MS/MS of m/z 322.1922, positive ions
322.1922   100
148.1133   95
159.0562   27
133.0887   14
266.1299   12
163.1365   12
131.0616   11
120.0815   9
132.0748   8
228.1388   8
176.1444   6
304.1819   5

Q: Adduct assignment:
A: [M+H]+
Q: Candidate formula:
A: C20H23N3O
Q: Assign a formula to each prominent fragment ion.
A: 304.1819 C20H22N3+; 266.1299 C16H16N3O+; 176.1444 C12H18N+; 163.1365 C11H17N+; 159.0562 C9H7N2O+; 148.1133 C10H14N+; 131.0616 C8H7N2+; 120.0815 C8H10N+
Q: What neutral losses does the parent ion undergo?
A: H2O (water) to 304.1819, C4H8 (butene) to 266.1299
Q: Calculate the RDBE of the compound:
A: 11
Q: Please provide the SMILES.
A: n1c(CN(C)c2ccc(C(C)(C)C)cc2)cc(=O)n2ccccc12
Q: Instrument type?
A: Bruker timsTOF Pro 2
Q: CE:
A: stepped 20/40/60 eV
Q: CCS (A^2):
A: 185.9
